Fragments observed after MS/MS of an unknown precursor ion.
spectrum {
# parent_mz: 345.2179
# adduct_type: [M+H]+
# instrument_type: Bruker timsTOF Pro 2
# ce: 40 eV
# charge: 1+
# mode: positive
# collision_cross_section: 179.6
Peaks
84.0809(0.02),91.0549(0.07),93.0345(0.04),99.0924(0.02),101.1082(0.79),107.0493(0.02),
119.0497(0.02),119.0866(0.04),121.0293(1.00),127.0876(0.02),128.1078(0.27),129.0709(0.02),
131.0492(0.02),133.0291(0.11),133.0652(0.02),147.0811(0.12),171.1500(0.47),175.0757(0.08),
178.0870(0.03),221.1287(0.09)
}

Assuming [M+H]+, what neutral mass results? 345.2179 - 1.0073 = 344.2106 Da.
The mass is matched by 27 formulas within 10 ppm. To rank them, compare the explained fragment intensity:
C20H28N2O3 +1.8 ppm, 100%
C13H28N8OS -0.2 ppm, 99%
C15H29ClN6O +4.3 ppm, 94%
C14H29N6O2P +4.8 ppm, 94%
Top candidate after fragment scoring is C20H28N2O3 at +1.8 ppm with RDBE 8.
Explaining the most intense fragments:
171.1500 C9H19N2O+, loss of C11H10O2
147.0811 C10H11O+, loss of C10H18N2O2
128.1078 C7H14NO+, loss of C13H15NO2
121.0293 C7H5O2+, loss of C13H24N2O
101.1082 C5H13N2+, loss of C15H16O3
The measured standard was 1-{4-[2-(cyclopropylmethoxy)benzoyl]-1,4-diazepan-1-yl}-2-methylpropan-1-one (C20H28N2O3), SMILES CC(C)C(=O)N1CCCN(C(=O)c2ccccc2OCC2CC2)CC1.
